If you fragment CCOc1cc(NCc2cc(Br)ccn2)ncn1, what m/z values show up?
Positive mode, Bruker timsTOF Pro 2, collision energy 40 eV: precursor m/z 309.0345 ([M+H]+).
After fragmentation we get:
productMz: [169.9601, 236.9658, 208.9709, 187.9709, 91.0419, 90.0341]
y: [1.000, 0.544, 0.068, 0.056, 0.031, 0.023]
ion: ["C6H5BrN+", null, null, null, "C6H5N+", "C6H4N+"]
